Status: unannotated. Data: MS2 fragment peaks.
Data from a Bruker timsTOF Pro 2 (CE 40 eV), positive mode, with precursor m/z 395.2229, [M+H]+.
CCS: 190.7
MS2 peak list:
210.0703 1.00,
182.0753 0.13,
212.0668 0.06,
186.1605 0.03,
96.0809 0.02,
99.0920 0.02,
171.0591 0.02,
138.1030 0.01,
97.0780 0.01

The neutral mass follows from [M+H]+ as 395.2229 - 1.0073 = 394.2156 Da.
Within 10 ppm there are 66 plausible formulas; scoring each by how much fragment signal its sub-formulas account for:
C18H30N6O2S +1.3 ppm, 99%
C15H31FN6O3S -1.6 ppm, 95%
C13H25F3N10O -2.2 ppm, 95%
C13H31ClN10S +3.5 ppm, 95%
C14H30N6O7 -5.0 ppm, 95%
The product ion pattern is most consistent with C18H30N6O2S (mass error +1.3 ppm, RDBE 7).
Main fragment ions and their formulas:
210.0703 C9H12N3OS+, loss of C9H19N3O
182.0753 C8H12N3S+, loss of C10H19N3O2
Structural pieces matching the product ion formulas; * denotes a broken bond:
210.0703 *C(=O)CSc1nnc2n1CCCCC2
182.0753 *CSc1nnc2n1CCCCC2
Verdict: CC(C)NC(=O)CN1CCN(C(=O)CSc2nnc3n2CCCCC3)CC1 (formula C18H30N6O2S).
